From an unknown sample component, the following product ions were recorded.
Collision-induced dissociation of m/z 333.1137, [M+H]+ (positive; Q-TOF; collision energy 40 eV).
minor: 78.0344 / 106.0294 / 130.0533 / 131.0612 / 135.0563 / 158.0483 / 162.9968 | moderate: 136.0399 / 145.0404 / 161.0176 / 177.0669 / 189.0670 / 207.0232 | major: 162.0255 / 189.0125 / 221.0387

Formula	C14H16N6O2S
Rdbe	10
Smiles	COC(=O)c1cccn2cc(CSc3nnnn3C(C)C)nc12
